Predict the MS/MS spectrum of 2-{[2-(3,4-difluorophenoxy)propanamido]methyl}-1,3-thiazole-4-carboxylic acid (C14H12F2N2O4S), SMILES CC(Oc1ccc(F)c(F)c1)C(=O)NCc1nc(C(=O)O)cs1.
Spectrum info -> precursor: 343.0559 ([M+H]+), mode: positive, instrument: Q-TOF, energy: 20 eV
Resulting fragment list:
mz[141.0120]=0.154[C5H5N2OS+] mz[141.0482]=0.168[C6H9N2S+] mz[141.9961]=0.117[C5H4NO2S+] mz[157.0464]=0.400[C8H7F2O+] mz[159.0228]=0.415 mz[167.0280]=0.314 mz[185.0384]=0.856[C7H9N2O2S+] mz[213.0335]=0.060 mz[214.0407]=0.075[C8H10N2O3S+] mz[254.0087]=0.085 mz[279.0403]=0.186[C13H9F2N2OS+] mz[280.0245]=0.067[C13H8F2NO2S+] mz[297.0505]=1.000[C13H11F2N2O2S+] mz[325.0456]=0.538[C14H11F2N2O3S+] mz[343.0562]=0.748[C14H13F2N2O4S+]
